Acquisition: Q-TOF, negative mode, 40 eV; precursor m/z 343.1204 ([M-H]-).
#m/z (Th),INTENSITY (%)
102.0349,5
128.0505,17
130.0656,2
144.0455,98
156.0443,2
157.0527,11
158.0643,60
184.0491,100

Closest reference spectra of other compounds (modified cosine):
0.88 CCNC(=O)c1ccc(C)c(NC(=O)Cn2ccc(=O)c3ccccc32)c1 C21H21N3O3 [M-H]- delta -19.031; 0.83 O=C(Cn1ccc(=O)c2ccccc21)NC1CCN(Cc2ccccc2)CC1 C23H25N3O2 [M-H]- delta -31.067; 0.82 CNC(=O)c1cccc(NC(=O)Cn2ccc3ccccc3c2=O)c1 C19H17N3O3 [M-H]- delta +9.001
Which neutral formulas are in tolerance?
C20H16N4O2 (+1.0 ppm), C12H17F5N4O2 (+1.5 ppm), C14H22Cl2N6 (-1.8 ppm), C10H14F2N10O2 (+2.2 ppm), C13H13FN10O (+5.5 ppm); 74 CHNOPSFCl formulas within 10 ppm
Formula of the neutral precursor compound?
C20H16N4O2
What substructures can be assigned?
amide; benzene ring; pyridine; pyrazole
Please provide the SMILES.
O=C(Cn1ccc(=O)c2ccccc21)Nc1ccc(-c2cc[nH]n2)cc1
